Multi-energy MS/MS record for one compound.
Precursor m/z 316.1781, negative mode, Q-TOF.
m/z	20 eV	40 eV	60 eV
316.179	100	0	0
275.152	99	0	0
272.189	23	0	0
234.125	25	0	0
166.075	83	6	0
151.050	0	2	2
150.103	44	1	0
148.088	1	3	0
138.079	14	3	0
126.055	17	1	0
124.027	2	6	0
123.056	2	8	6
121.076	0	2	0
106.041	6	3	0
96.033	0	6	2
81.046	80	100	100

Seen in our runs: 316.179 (C16H22N5O2-) tops the low-energy scan, 81.046 (C4H5N2-) tops the high-energy scan.
{"adduct": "[M-H]-", "fragments": "275.152 C14H19N4O2-; 272.189 C15H22N5-; 234.125 C12H16N3O2-; 150.103 C8H12N3-; 81.046 C4H5N2-", "formula": "C16H23N5O2", "smiles": "C1C(n2cc(C)cn2)CCN1C(=O)Nc1c(C)noc1C(C)C", "name": "3-(4-methyl-1H-pyrazol-1-yl)-N-[3-methyl-5-(propan-2-yl)-1,2-oxazol-4-yl]pyrrolidine-1-carboxamide"}
